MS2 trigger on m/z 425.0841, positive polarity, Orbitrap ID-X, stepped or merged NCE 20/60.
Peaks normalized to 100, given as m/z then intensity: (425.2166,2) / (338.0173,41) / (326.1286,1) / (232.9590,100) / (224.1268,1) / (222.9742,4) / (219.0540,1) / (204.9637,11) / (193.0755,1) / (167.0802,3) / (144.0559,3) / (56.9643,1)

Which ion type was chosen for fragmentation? [M+H]+
Which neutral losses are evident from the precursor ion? C4H9NO (morpholine) to 338.0173
Which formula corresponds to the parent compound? C22H21BrN2O2
Structure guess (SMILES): O=C(Nc1ccc(CN2CCOCC2)cc1)c1cccc2c(Br)cccc12
